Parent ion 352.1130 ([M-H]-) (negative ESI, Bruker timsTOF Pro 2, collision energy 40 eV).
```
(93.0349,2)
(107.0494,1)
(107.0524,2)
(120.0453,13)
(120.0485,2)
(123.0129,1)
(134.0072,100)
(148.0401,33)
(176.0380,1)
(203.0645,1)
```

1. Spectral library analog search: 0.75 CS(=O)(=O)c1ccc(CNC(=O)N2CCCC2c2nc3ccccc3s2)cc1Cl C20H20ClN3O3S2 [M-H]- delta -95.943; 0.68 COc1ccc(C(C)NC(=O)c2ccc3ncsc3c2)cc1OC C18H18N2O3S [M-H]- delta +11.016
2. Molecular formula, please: C19H19N3O2S
3. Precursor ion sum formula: C19H18N3O2S-
4. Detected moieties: phenol; urea; benzene ring; pyrrolidine; thiazole
5. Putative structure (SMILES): C(=O)(NCc1cccc(O)c1)N1CCCC1c1nc2ccccc2s1
